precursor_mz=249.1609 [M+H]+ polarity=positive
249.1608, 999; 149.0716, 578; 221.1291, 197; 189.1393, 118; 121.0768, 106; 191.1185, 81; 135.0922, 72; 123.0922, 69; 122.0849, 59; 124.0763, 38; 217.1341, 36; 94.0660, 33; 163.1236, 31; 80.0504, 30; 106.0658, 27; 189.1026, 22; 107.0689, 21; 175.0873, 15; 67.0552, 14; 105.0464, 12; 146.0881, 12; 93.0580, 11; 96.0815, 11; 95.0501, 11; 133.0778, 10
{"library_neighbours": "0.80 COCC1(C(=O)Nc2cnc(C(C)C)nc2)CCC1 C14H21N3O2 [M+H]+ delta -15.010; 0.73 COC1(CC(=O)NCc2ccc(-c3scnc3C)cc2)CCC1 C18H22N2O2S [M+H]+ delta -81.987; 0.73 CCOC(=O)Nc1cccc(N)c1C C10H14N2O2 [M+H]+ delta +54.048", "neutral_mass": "248.1525", "candidate_formulas": "C11H21FN2O3 (0.0 ppm), C7H20N8S (+1.9 ppm), C12H25O3P (-2.0 ppm), C14H20N2O2 (+4.6 ppm), C9H21ClN6 (+8.1 ppm); 8 CHNOPSFCl formulas within 10 ppm", "formula": "C14H20N2O2", "neutral_losses": "C2H4 (ethylene) to 221.1291", "rdbe": "6", "smiles": "COCC1(C(=O)Nc2ccc(C)nc2C)CCC1", "instrument": "Bruker timsTOF Pro 2", "collision_energy": "stepped 20/40/60 eV"}
